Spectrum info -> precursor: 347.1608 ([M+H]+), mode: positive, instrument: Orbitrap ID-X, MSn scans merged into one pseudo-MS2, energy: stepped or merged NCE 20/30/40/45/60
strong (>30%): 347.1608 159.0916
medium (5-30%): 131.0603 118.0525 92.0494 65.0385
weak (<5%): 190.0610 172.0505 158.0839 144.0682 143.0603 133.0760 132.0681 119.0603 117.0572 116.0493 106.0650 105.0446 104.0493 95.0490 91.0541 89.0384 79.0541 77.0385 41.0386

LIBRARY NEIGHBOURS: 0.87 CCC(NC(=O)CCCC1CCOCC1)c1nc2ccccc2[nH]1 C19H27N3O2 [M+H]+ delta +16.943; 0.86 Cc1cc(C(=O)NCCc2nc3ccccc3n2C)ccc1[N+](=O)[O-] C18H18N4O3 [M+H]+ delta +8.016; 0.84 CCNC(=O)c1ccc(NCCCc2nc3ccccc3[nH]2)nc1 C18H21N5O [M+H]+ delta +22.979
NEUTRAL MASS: 346.1542
FORMULA: C19H18N6O
PRECURSOR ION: C19H19N6O+
DIAGNOSTIC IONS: 77.0385 = phenyl
SMILES: Cn1c(CCNC(=O)c2cc(-c3ccccn3)n[nH]2)nc2ccccc21
